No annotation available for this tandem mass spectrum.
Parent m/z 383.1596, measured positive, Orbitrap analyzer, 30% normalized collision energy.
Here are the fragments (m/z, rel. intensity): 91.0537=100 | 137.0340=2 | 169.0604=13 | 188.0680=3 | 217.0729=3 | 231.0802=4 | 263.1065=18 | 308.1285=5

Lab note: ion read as [M+H]+, so M = 383.1596 - 1.0073 = 382.1523 Da.
A 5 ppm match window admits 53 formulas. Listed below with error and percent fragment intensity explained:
C11H20F2N8O5 -0.4 ppm, 98%
C21H22N2O5 -1.4 ppm, 100%
C12H24FN6O5P -1.7 ppm, 100%
C14H19FN8O4 +2.6 ppm, 100%
C14H22N8O3S -3.2 ppm, 100%
Candidate C21H22N2O5 preferred (-1.4 ppm, RDBE 12); candidates such as C14H19FN8O4 achieve the same coverage only with more heteroatom kinds.
Breaking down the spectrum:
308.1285 C19H18NO3+, loss of C2H5NO2
263.1065 C18H15O2+, loss of C3H8N2O3
217.0729 C12H11NO3+, loss of C9H12NO2
169.0604 C7H9N2O3+, loss of C14H14O2
91.0537 C7H7+, loss of C14H16N2O5; benzyl/tropylium
In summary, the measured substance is COC(=O)C1=C(C)NC(=O)NC1c1ccc(OCc2ccccc2)c(OC)c1, of composition C21H22N2O5.
Spatial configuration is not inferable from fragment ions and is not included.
